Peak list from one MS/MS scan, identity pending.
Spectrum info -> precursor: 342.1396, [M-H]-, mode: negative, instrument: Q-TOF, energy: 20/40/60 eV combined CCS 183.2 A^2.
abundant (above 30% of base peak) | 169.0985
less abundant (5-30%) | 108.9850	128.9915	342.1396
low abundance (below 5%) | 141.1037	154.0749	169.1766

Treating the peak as [M-H]- leaves a neutral of 342.1396 + 1.0073 = 343.1469 Da.
48 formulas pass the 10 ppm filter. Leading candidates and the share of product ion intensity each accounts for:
C12H24F2N3O4P -1.1 ppm, 95%
C16H23ClFN3O2 +1.7 ppm, 99%
C15H23FN3O3P +2.2 ppm, 99%
C18H22N3O2P +5.6 ppm, 87%
C12H27FN3O3PS -7.6 ppm, 95%
Coverage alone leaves C16H23ClFN3O2 and C15H23FN3O3P tied. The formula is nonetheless C16H23ClFN3O2 (+1.7 ppm, RDBE 6).
Diagnostic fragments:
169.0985 C8H13N2O2-, loss of C8H9ClFN
141.1037 C7H13N2O-, loss of C9H9ClFNO
128.9915 C6H3ClF-, loss of C10H19N3O2
108.9850 C6H2Cl-, loss of C10H20FN3O2
Rough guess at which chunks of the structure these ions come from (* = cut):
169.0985 *C(=O)NC(C)C(=O)NC(C)CC
141.1037 *NC(C)C(=O)NC(C)CC
128.9915 *c1ccc(Cl)c(F)c1
108.9850 *c1ccc(Cl)c(*)c1
Final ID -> CCC(C)NC(=O)C(C)NC(=O)N(C)Cc1ccc(Cl)c(F)c1 | C16H23ClFN3O2
